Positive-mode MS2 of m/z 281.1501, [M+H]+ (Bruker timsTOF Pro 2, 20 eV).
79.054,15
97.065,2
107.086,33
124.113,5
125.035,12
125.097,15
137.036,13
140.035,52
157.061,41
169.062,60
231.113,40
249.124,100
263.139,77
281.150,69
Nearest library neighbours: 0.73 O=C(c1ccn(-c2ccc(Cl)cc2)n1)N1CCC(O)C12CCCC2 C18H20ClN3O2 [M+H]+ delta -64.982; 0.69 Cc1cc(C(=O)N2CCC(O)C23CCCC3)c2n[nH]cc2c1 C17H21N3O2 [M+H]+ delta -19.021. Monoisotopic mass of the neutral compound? 280.1423. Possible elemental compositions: C14H20N2O4 (+1.8 ppm), C12H25FN2S2 (-5.3 ppm), C14H21ClN4 (-9.5 ppm); 18 CHNOPSFCl formulas within 10 ppm. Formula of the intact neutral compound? C14H20N2O4. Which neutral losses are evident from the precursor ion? H2O (water) to 263.139, CH4O (methanol) to 249.124. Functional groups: amide; alcohol; methoxy; pyrrolidine. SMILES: COCc1nocc1C(=O)N1CCC(O)C12CCCC2.
